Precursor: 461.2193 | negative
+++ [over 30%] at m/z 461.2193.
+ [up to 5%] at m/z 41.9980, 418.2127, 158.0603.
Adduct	[M-H]-
Candidate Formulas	C26H30N4O4 (-0.3 ppm), C26H36ClFN2S (-1.3 ppm), C13H35ClN10O4S (+3.0 ppm), C25H35ClN2O4 (-4.2 ppm); 85 CHNOPSFCl formulas within 5 ppm
Formula	C26H30N4O4
Fragments	418.2127 C25H28N3O3-; 41.9980 CNO-
Smiles	Cc1cc(C)cc(C(=O)N2CCCC(C(=O)NCc3cccc(C4(C)NC(=O)NC4=O)c3)C2)c1
Instrument	Orbitrap ID-X
Collision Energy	NCE 20%
